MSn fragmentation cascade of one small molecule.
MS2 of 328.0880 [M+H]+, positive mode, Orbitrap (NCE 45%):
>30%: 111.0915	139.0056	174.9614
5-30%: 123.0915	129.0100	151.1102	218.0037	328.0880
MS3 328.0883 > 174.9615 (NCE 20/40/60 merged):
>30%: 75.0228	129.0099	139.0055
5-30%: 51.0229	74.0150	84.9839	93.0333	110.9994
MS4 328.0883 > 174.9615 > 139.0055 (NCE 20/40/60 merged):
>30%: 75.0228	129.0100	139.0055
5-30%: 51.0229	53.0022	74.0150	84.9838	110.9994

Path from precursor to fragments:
C14H19ClN3O2S+ -(C8H15N3)-> C6H4ClO2S+
Neutral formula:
C14H18ClN3O2S
Deduced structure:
Clc1ccc(S(=O)(=O)NCCn2nc(C)c(C)c2C)cc1
